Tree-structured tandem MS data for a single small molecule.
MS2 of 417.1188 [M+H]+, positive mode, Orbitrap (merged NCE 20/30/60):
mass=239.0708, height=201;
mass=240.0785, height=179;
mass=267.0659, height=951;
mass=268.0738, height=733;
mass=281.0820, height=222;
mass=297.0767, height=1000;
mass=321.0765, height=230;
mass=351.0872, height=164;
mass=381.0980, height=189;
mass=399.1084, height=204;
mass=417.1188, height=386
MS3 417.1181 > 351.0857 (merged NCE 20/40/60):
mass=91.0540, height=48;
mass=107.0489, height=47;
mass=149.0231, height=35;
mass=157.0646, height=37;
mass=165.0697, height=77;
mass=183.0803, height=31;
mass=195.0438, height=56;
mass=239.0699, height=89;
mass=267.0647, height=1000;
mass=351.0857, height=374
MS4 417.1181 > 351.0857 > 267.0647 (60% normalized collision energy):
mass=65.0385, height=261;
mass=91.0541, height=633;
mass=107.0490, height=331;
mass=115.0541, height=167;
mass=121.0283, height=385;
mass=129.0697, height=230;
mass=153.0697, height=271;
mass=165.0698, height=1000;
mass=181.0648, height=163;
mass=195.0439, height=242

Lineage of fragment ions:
C21H21O9+ -(CH6O3)-> C20H15O6+ -(C4H4O2)-> C16H11O4+
- What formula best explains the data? C21H20O9
- Structure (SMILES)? O=c1c(-c2ccc(O)cc2)coc2c(C3OC(CO)C(O)C(O)C3O)c(O)ccc12
- State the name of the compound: Puerarin
- Most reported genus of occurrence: Pueraria
